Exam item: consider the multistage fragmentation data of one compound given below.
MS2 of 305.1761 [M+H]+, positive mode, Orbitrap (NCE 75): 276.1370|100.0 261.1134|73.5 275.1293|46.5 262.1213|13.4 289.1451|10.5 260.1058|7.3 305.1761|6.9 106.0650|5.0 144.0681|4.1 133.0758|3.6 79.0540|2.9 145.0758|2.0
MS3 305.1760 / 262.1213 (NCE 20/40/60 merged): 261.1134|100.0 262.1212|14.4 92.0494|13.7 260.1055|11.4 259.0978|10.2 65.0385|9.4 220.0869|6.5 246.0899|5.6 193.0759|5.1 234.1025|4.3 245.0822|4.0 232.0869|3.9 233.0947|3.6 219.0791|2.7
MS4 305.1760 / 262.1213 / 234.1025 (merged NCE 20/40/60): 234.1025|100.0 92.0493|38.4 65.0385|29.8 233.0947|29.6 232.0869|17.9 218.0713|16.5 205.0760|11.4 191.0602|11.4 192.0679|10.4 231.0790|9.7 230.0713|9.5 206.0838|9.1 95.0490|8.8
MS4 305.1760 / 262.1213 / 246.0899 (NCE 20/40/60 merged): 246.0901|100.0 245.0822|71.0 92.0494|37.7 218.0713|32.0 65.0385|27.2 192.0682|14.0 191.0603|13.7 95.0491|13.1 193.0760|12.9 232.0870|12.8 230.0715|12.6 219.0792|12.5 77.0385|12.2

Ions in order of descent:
C19H21N4+, minus C3H7 gives C16H14N4+, minus CH2N gives C15H12N3+
C19H21N4+, minus C3H7 gives C16H14N4+, minus CH4 gives C15H10N4+
Which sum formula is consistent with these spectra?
C19H20N4
Structure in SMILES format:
CCCc1nc2c(C)cc(-c3nc4ccccc4n3C)cc2[nH]1
